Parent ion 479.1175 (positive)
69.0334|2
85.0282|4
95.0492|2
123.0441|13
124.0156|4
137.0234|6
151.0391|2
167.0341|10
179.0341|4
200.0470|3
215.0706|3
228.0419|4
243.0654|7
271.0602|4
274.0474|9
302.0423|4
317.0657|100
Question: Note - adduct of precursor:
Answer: [M+H]+
Question: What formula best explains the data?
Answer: C22H22O12
Question: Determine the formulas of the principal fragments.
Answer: 317.0657 C16H13O7+; 302.0423 C15H10O7+; 274.0474 C14H10O6+; 271.0602 C15H11O5+; 243.0654 C14H11O4+
Question: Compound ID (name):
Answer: Rhamnetin 3-O-
Question: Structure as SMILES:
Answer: COc1cc(O)c2c(=O)c(OC3OC(CO)C(O)C(O)C3O)c(-c3ccc(O)c(O)c3)oc2c1
Question: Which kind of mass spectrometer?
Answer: Orbitrap ID-X, MSn scans merged into one pseudo-MS2
Question: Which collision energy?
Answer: NCE 15/20/40/60 merged
